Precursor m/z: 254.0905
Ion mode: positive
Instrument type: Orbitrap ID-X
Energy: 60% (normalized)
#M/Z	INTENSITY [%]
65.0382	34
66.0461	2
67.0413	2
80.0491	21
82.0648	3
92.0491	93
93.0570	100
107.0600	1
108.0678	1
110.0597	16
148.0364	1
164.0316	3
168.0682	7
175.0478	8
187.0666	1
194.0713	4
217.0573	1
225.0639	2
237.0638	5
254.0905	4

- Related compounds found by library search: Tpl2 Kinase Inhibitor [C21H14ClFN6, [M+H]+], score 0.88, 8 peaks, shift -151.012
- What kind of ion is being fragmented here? [M+H]+
- Give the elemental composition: C12H10F3N3
- What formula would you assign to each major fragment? 237.0638 C12H8F3N2+, 194.0713 C12H8N3+, 175.0478 C7H6F3N2+, 168.0682 C11H8N2+, 93.0570 C6H7N+, 92.0491 C6H6N+, 80.0491 C5H6N+
- Give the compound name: N-[(pyridin-3-yl)methyl]-4-(trifluoromethyl)pyridin-2-amine
- Connectivity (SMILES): FC(F)(F)c1ccnc(NCc2cccnc2)c1
